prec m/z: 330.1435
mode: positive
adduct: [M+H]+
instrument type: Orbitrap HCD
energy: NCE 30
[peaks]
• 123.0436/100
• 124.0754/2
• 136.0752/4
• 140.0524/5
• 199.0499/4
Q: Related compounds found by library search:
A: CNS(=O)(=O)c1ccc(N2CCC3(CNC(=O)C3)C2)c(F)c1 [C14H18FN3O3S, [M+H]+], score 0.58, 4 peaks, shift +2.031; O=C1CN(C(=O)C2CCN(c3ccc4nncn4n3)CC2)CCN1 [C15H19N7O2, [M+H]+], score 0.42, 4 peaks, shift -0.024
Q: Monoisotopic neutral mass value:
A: 329.1376
Q: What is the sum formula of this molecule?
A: C17H19N3O4
Q: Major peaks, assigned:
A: 199.0499 C11H7N2O2+, 136.0752 C8H10NO+, 123.0436 C7H7O2+
Q: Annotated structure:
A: O=C(c1ncccc1O)N1CCN(C(=O)c2cc(C)oc2C)CC1
